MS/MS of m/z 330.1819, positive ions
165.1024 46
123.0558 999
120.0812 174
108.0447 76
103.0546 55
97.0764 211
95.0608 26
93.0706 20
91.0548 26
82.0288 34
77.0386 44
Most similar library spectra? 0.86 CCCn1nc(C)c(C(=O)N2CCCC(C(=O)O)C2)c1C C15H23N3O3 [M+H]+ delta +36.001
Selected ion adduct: [M+H]+
Which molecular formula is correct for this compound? C18H23N3O3
Assign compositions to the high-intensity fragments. 123.0558 C6H7N2O+, 120.0812 C8H10N+, 108.0447 C6H6NO+, 103.0546 C8H7+, 97.0764 C5H9N2+
Neutral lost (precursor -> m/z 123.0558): C12H17NO2
Substructure-indicative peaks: 91.0548 = benzyl/tropylium; 77.0386 = phenyl
In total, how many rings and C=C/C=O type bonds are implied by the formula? 9
What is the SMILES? CCCn1nc(C)c(C(=O)Nc2ccc(C(C)C(=O)O)cc2)c1C
Chemical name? 2-[4-(3,5-dimethyl-1-propyl-1H-pyrazole-4-amido)phenyl]propanoic acid
Instrument: Bruker timsTOF Pro 2
Which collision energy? 60 eV
Collision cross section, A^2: 180.4
